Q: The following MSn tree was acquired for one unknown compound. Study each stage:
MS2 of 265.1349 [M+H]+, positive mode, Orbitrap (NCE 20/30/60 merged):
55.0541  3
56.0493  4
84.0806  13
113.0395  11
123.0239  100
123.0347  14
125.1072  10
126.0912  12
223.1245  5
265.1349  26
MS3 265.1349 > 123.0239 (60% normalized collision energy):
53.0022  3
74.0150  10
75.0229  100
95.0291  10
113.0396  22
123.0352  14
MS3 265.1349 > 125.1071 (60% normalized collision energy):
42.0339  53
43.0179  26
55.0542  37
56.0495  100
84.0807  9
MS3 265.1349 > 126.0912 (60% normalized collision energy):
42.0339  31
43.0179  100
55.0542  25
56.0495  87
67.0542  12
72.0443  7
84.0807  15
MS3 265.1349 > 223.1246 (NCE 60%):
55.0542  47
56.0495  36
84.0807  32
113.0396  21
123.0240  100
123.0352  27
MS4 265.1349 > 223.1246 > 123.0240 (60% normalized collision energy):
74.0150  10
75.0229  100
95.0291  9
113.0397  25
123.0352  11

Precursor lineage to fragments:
C14H18FN2O2+ -(C7H14N2O)-> C7H4FO+
C14H18FN2O2+ -(C7H5FO2)-> C7H13N2+
C14H18FN2O2+ -(C7H6FNO)-> C7H12NO+
C14H18FN2O2+ -(C2H2O)-> C12H16FN2O+ -(C5H12N2)-> C7H4FO+
1. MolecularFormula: C14H17FN2O2
2. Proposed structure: CC(=O)N1CCC(NC(=O)c2ccc(F)cc2)CC1
